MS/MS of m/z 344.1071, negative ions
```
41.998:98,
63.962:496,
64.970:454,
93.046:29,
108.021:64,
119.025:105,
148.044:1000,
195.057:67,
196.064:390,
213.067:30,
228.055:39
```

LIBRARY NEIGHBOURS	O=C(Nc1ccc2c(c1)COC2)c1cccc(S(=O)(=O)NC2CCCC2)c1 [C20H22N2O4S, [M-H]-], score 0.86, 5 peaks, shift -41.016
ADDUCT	[M-H]-
NEUTRAL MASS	345.1147
CANDIDATE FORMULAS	C9H23N5O5S2 (+0.9 ppm), C17H19N3O3S (-1.0 ppm), C10H13F6N7 (+2.1 ppm), C17H17ClFN5 (-3.7 ppm), C9H18ClF2N7O3 (+4.7 ppm); 35 CHNOPSFCl formulas within 5 ppm
FORMULA	C17H19N3O3S
RDBE	10
SMILES	O=C(Nc1cccnc1)c1cccc(S(=O)(=O)N2CCCCC2)c1
INSTRUMENT	Orbitrap ID-X
COLLISION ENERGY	NCE 60
